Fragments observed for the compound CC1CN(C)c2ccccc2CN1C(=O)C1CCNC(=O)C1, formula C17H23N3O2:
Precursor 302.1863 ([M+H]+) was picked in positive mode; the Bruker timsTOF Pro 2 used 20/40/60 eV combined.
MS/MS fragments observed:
m/z 302.1869 intensité 999 C17H24N3O2+
m/z 160.1127 intensité 370 C11H14N+
m/z 144.0813 intensité 251 C10H10N+
m/z 145.0884 intensité 242 C10H11N+
m/z 118.0656 intensité 111 C8H8N+
m/z 183.1132 intensité 108 C9H15N2O2+
m/z 132.0808 intensité 101 C9H10N+
m/z 177.1390 intensité 99 C11H17N2+
m/z 91.0547 intensité 88 C7H7+
m/z 130.0652 intensité 86 C9H8N+
m/z 131.0725 intensité 83 C9H9N+
m/z 134.0967 intensité 76 C9H12N+
m/z 148.1125 intensité 60 C10H14N+
m/z 125.0716 intensité 59 C6H9N2O+
m/z 121.0763 intensité 56 C7H9N2+
m/z 126.0555 intensité 55 C6H8NO2+
m/z 181.0973 intensité 49 C9H13N2O2+
m/z 120.0812 intensité 48 C8H10N+
m/z 165.1029 intensité 46 C9H13N2O+
m/z 105.0702 intensité 37 C8H9+
Collision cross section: 166.9
